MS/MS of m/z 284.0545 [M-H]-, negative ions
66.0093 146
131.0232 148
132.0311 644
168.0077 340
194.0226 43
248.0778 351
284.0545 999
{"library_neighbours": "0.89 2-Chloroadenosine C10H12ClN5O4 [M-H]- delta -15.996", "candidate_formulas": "C6H10F3N7OS (-0.7 ppm), C19H11NS (+2.0 ppm), C10H15Cl2F2N3 (+2.3 ppm), C10H12ClN5O3 (-3.8 ppm), C11H15N3O2S2 (+4.2 ppm); 20 CHNOPSFCl formulas within 5 ppm", "formula": "C10H12ClN5O3", "precursor_ion": "C10H11ClN5O3-", "fragments": "248.0778 C10H10N5O3-, 194.0226 C7H5ClN5-, 168.0077 C5H3ClN5-, 132.0311 C5H2N5-, 131.0232 C5HN5-", "class": "Purine 2-deoxyribonucleosides", "smiles": "n1cn(C2CC(O)C(CO)O2)c2nc(Cl)nc(N)c12", "name": "Cladribine", "instrument": "Orbitrap ID-X", "collision_energy": "stepped or merged NCE 20/30/60"}
